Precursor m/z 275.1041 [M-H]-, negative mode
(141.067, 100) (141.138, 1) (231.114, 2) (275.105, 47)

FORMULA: C14H16N2O4
PRECURSOR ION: C14H15N2O4-
FRAGMENTS: 141.067 C6H9N2O2-
RDBE: 8
SMILES: C(c1cccc(C(=O)O)c1)n1c(C(C)(C)C)noc1=O
INSTRUMENT: Bruker timsTOF Pro 2
COLLISION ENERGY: 20 eV
CCS: 168.0
